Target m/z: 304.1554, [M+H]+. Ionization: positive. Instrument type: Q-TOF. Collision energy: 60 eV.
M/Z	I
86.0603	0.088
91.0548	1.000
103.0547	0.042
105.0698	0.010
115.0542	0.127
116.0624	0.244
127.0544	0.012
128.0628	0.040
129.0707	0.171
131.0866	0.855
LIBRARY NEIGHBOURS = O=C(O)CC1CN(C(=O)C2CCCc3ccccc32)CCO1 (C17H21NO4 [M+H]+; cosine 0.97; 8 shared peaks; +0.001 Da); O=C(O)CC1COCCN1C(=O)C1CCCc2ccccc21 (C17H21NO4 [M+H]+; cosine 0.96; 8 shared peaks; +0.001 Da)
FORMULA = C17H21NO4
FRAGMENTS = 131.0866 C10H11+; 129.0707 C10H9+; 116.0624 C9H8+; 115.0542 C9H7+; 91.0548 C7H7+
GROUPS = carboxylic acid; amide; benzene ring; morpholine
SMILES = O=C(O)C1CN(C(=O)CC2CCCc3ccccc32)CCO1
